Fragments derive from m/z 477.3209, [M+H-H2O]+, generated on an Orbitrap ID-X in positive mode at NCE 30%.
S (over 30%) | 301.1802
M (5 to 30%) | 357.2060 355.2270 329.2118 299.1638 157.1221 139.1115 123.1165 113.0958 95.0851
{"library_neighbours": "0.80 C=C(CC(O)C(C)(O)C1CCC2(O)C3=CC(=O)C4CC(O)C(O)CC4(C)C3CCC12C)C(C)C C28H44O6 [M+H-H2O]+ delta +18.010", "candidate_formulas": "C28H46O7 (-0.3 ppm), C29H45ClF2N2 (+0.5 ppm), C22H47N4O6P (+1.8 ppm); 43 CHNOPSFCl formulas within 5 ppm", "formula": "C28H46O7", "fragments": "357.2060 C22H29O4+; 355.2270 C23H31O3+; 329.2118 C21H29O3+; 301.1802 C19H25O3+; 299.1638 C19H23O3+; 157.1221 C9H17O2+; 113.0958 C7H13O+; 95.0851 C7H11+", "class": "Bile acids, alcohols and derivatives", "name": "Panuosterone", "smiles": "OC1CC2C(=O)C=C3C(CCC4(C)C(C(C)(O)C(O)CC(C)(O)C(C)C)CCC34O)C2(C)CC1O", "reported_from": "Tapinella panuoides"}
